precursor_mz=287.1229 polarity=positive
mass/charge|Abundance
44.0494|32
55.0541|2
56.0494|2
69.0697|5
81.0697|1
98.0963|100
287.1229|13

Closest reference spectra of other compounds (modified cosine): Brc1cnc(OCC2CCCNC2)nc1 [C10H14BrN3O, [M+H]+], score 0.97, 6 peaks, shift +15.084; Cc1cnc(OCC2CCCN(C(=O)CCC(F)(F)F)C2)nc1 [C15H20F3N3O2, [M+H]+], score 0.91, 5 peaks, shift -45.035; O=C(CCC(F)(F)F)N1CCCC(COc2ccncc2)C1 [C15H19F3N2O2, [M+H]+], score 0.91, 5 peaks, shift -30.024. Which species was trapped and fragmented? [M+H]+. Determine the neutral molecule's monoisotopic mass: 286.1151. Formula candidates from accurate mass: C13H16F6 (0.0 ppm), C13H19FN2O2S (+1.7 ppm), C8H14F4N6O (-3.1 ppm), C8H20ClFN6S (+4.7 ppm); 17 CHNOPSFCl formulas within 5 ppm. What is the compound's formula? C13H19FN2O2S. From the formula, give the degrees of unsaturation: 5. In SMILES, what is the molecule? CN(C1CCCNCC1)S(=O)(=O)c1cccc(F)c1. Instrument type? Orbitrap ID-X. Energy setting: stepped or merged NCE 20/30/60.
